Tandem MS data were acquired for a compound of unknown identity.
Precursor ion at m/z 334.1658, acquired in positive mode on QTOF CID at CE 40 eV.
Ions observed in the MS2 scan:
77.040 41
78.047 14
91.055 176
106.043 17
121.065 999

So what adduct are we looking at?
[M+H]+
MolecularFormula:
C18H23NO5
Common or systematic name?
2-{[(3-methoxyphenyl)methyl][(oxolan-2-yl)methyl]carbamoyl}cyclopropane-1-carboxylic acid
Resolved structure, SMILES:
COc1cccc(CN(CC2CCCO2)C(=O)C2CC2C(=O)O)c1
